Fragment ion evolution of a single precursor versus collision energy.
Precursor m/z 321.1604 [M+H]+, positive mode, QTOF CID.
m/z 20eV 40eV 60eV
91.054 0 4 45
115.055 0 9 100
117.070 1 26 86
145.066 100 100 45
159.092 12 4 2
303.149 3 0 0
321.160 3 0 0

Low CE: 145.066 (C10H9O+) most intense. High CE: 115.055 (C9H7+) most intense.
Formula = C20H20N2O2
Smiles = O=C(Nc1ccccc1N1CCCC1=O)c1ccc2c(c1)CCC2
